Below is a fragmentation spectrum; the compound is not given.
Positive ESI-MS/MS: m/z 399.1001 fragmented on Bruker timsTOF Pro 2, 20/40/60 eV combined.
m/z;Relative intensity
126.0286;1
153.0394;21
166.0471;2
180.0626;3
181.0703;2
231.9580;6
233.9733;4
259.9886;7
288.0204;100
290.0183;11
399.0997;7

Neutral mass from [M+H]+: 399.1001 - 1.0073 = 398.0928 Da.
Allowing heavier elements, C17H21BrF2N4 fits at +2.7 ppm (RDBE 8).
How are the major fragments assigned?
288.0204 C12H13BrF2N+, loss of C5H9N3
259.9886 C10H9BrF2N+, loss of C7H13N3
233.9733 C8H7BrF2N+, loss of C9H15N3
231.9580 C8H5BrF2N+, loss of C9H17N3
The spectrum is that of {[6-bromo-3,4-difluoro-2-(piperidin-1-yl)phenyl]methyl}[(1-methyl-1H-pyrazol-3-yl)methyl]amine, C17H21BrF2N4, SMILES N1(c2c(F)c(F)cc(Br)c2CNCc2ccn(C)n2)CCCCC1.
